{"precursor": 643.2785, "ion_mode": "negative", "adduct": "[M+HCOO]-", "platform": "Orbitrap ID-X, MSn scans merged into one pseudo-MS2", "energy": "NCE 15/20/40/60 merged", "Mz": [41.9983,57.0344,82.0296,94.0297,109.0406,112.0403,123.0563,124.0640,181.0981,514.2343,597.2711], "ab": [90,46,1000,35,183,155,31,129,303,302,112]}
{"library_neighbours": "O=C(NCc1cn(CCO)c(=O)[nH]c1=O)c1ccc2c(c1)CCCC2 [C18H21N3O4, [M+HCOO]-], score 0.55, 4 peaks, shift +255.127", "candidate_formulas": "C31H39FN4O7 (0.0 ppm), C20H44F2N6O10S (-0.8 ppm), C23H45F2N8O2PS2 (-1.6 ppm), C29H38F4N4O5 (+4.1 ppm), C31H48ClFN2O2S2 (-4.5 ppm); 260 CHNOPSFCl formulas within 5 ppm", "formula": "C31H39FN4O7", "smiles": "CCOC(=O)C=CC(CC1CCNC1=O)NC(=O)C(CC(=O)C(NC(=O)c1cc(C)on1)C(C)C)Cc1ccc(F)cc1", "name": "Rupintrivir"}
